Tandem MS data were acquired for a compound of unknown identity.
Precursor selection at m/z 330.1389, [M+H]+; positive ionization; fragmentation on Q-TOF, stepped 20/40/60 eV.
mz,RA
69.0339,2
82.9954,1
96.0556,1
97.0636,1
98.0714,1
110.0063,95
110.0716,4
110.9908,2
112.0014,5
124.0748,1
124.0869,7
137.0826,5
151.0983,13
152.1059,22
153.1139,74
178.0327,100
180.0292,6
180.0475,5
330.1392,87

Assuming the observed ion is [M+H]+, M is 330.1389 - 1.0073 = 329.1316 Da.
46 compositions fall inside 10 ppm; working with C16H19N5OS (+1.8 ppm; RDBE 10).
Can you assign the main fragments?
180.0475 C9H10NOS+, loss of C7H10N4
178.0327 C9H8NOS+, loss of C7H12N4
153.1139 C7H13N4+, loss of C9H7NOS
151.0983 C7H11N4+, loss of C9H9NOS
137.0826 C6H9N4+, loss of C10H11NOS
124.0869 C6H10N3+, loss of C10H10N2OS
110.0716 C5H8N3+, loss of C11H12N2OS
The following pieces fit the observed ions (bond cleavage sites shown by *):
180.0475 *Cc1nc(-c2ccsc2)oc1C
178.0327 *Cc1nc(-c2ccsc2)oc1C
153.1139 *N1CCn2c(CC)nnc2C1
151.0983 *N1CCn2c(CC)nnc2C1
Note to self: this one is CCc1nnc2n1CCN(Cc1nc(-c3ccsc3)oc1C)C2, C16H19N5OS.
